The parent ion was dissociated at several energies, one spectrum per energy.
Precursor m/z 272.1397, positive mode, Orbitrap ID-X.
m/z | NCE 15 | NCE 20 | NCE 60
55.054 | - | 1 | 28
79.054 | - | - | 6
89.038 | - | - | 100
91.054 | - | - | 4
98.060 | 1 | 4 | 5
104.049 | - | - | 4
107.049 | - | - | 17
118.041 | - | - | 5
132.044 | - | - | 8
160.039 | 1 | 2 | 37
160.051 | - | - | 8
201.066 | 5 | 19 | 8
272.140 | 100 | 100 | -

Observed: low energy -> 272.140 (C15H18N3O2+) base peak; high energy -> 89.038 (C7H5+) base peak.
{"adduct": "[M+H]+", "formula": "C15H17N3O2", "smiles": "Cc1nnc(Cc2ccc(C(=O)N3CCCC3)cc2)o1"}
